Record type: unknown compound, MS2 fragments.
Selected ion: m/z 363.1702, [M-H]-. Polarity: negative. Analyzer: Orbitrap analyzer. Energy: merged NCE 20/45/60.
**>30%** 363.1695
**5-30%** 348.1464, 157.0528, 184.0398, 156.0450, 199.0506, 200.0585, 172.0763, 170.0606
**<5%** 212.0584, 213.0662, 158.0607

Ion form [M-H]-; neutral M computed as 363.1702 + 1.0073 = 364.1775.
Q: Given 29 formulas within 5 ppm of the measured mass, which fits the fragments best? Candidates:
C16H25N6O2P -0.5 ppm, 100%
C15H21FN8O2 +0.9 ppm, 75%
C17H25ClN6O -1.0 ppm, 78%
C22H24N2O3 -3.3 ppm, 100%
Tie-break: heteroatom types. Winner C22H24N2O3 (-3.3 ppm, RDBE 12); runner-up C16H25N6O2P needs more element kinds.
Which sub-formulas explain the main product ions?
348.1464 C21H20N2O3-, loss of a methyl radical (CH3)
200.0585 C11H8N2O2-, loss of C11H15O
199.0506 C11H7N2O2-, loss of C11H16O
184.0398 C11H6NO2-, loss of C11H17NO
172.0763 C11H10NO-, loss of C11H13NO2
157.0528 C10H7NO-, loss of C12H16NO2
156.0450 C10H6NO-, loss of C12H17NO2
Possible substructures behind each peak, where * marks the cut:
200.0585 *NC(=O)C=Cc1c[nH]c2c(O*)cccc12
199.0506 *NC(=O)C=Cc1c[nH]c2c(O*)cccc12
184.0398 *Oc1cccc2c(C=CC(*)=O)c[nH]c12
172.0763 *C=Cc1c[nH]c2c(OC)cccc12
The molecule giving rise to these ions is CCOc1ccccc1CCNC(=O)C=Cc1c[nH]c2c(OC)cccc12 (C22H24N2O3).
